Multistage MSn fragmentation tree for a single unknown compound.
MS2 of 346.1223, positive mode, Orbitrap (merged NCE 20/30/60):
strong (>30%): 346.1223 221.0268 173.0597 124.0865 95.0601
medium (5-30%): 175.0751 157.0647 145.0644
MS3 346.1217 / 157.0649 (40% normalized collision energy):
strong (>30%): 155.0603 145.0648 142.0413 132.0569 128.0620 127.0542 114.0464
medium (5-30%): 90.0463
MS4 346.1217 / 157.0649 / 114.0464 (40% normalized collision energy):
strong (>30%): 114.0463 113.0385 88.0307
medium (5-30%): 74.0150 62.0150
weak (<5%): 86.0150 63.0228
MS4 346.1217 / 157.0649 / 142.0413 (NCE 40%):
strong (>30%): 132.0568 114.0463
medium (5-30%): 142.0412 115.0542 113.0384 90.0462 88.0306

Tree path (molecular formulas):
C17H20N3O3S+, minus C6H11N3O2S gives C11H9O+, minus C2H3O gives C9H6+
C17H20N3O3S+, minus C6H11N3O2S gives C11H9O+, minus CH3 gives C10H6O+
Ion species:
[M+H]+
Formula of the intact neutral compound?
C17H19N3O3S
Any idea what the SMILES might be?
COc1ccc(S(=O)(=O)N(C)Cc2cnn(C)c2)c2ccccc12
So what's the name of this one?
4-methoxy-N-methyl-N-[(1-methyl-1H-pyrazol-4-yl)methyl]-1-naphthalenesulfonamide
